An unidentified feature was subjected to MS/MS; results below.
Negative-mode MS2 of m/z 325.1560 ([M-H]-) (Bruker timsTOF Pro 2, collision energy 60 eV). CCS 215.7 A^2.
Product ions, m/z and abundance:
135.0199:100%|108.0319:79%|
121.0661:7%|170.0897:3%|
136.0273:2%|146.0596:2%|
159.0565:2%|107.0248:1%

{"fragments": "135.0199 C6H3N2O2-, 121.0661 C8H9O-, 108.0319 C5H4N2O-", "formula": "C19H22N2O3", "rdbe": "10", "groups": "amide, benzene ring, pyridine", "smiles": "Cc1ccc(Oc2ccc(NC(=O)C3CCCOC3)cn2)cc1C"}
